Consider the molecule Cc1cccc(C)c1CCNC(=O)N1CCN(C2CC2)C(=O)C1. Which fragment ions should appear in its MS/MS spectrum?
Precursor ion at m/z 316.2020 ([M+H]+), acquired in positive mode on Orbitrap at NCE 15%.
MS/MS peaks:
{"masses": [113.1069, 133.1008, 139.0864, 141.1019, 288.2078, 316.2025],
 "heights": [100, 28, 2, 50, 5, 30],
 "assignment": ["C6H13N2+", "C10H13+", "C7H11N2O+", "C7H13N2O+", "C17H26N3O+", "C18H26N3O2+"]}
